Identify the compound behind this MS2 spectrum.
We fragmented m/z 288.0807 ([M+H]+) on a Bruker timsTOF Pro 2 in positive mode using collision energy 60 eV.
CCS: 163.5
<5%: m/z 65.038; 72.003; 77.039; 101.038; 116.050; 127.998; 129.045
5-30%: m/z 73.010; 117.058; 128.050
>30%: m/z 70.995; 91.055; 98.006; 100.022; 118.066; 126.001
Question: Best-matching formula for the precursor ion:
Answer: C14H14N3O2S+
Question: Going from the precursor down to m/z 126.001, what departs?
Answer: C9H10N2O
Question: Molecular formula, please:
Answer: C14H13N3O2S
Question: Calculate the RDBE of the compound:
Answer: 10
Question: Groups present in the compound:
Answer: amide; benzene ring; thiazole
Question: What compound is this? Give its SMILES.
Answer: Cc1ncsc1C(=O)N1c2ccccc2CC1C(N)=O
Question: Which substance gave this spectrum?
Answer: (2S)-1-(4-methyl-1,3-thiazole-5-carbonyl)-2,3-dihydro-1H-indole-2-carboxamide
